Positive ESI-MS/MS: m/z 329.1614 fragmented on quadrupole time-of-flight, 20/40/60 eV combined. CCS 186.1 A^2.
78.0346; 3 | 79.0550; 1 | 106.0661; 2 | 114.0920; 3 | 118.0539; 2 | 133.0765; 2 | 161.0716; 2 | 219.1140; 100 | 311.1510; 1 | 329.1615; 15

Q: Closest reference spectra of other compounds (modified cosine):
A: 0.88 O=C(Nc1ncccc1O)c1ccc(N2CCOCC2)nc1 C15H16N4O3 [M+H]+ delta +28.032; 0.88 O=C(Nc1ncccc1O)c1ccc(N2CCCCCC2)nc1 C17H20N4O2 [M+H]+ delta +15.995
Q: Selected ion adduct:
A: [M+H]+
Q: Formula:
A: C17H20N4O3
Q: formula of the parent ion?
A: C17H21N4O3+
Q: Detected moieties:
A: amide; pyridine; morpholine
Q: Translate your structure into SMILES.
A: CC1CN(c2ccc(C(=O)Nc3ncccc3O)cn2)CC(C)O1
